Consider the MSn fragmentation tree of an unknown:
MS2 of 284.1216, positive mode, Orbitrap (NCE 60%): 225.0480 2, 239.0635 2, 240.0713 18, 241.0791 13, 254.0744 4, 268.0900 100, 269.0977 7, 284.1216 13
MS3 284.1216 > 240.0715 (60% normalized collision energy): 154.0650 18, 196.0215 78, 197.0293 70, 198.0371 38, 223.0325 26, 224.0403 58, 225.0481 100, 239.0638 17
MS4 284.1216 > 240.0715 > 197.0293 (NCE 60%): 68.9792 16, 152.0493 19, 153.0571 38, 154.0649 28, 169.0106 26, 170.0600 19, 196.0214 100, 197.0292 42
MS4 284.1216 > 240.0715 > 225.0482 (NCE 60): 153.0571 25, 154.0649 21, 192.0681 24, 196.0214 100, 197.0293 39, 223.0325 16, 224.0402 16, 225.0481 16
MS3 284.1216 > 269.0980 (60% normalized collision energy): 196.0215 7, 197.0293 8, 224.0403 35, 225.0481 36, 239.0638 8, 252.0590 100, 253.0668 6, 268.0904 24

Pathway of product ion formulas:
C16H18N3S+ -(C2H6N)-> C14H12N2S+ -(C2H5N)-> C12H7NS+
C16H18N3S+ -(C2H6N)-> C14H12N2S+ -(CH3)-> C13H9N2S+
C16H18N3S+ -(CH3)-> C15H15N3S+
ADDUCT: [M]+
FORMULA: C16H18N3S+
SMILES: CN(C)c1ccc2nc3ccc(=[N+](C)C)cc-3sc2c1
